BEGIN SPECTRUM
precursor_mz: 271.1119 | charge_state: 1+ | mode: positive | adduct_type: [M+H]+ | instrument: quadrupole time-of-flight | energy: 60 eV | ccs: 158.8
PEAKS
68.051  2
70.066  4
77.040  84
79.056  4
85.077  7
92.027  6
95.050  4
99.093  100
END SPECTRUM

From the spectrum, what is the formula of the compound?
C12H18N2O3S
Proposed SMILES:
COc1ccccc1S(=O)(=O)N1CCCNCC1
Known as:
1-(2-methoxybenzenesulfonyl)-1,4-diazepane
